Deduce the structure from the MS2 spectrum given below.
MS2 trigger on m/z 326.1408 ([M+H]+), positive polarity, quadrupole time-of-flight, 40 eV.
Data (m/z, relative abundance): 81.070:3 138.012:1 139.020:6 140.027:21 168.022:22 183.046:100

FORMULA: C16H20FNO5
SMILES: COc1ccc(F)c(C(=O)NC2CCC(C(=O)O)CC2)c1OC
